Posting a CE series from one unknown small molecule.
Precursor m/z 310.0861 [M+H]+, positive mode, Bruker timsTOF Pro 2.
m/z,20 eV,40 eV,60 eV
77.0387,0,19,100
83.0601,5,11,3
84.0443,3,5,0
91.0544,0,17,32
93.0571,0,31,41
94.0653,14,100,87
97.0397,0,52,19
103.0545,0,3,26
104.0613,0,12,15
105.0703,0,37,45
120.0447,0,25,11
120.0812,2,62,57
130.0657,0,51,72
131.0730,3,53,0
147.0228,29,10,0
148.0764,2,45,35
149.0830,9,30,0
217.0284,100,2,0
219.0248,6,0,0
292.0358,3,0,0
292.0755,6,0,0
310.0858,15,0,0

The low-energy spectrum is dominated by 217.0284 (C7H9N2O4S+), the high-energy spectrum by 77.0387 (C6H5+).
Give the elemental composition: C13H15N3O4S. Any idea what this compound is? 2-[(5-methyl-1,2,4-oxadiazol-3-yl)methanesulfonyl]-N-phenylpropanamide. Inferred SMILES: Cc1nc(CS(=O)(=O)C(C)C(=O)Nc2ccccc2)no1.
